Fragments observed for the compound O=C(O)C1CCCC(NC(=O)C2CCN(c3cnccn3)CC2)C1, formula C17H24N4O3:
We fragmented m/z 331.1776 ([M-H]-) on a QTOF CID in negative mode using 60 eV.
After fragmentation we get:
intense (above 30% of base peak): 94.0407 [C4H4N3-]
moderate (5-30%): 124.0777 [C7H10NO-], 142.0877 [C7H12NO2-]
